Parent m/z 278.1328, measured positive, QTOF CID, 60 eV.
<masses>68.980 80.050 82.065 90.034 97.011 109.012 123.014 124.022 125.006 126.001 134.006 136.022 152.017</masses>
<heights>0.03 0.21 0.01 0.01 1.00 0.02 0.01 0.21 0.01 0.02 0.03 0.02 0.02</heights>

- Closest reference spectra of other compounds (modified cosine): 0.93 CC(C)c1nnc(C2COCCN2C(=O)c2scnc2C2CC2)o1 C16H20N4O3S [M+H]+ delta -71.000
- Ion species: [M+H]+
- Which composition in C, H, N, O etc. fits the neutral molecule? C14H19N3OS
- Precursor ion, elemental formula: C14H20N3OS+
- Assign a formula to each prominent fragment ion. 124.022 C6H6NS+; 80.050 C5H6N+
- Deduced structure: c1nc(C(=O)N2CC3CNCC3(C)C2)c(C2CC2)s1
